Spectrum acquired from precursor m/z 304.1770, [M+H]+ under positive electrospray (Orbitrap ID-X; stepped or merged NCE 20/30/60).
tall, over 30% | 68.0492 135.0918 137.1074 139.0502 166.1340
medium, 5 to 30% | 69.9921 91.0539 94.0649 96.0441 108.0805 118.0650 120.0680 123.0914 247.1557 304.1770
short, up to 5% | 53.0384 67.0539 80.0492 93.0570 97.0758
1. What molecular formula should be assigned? C15H21N5O2
2. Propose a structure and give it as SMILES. n1cc(CN(C)C(=O)Nc2nc(C)c(C)o2)cnc1C(C)C
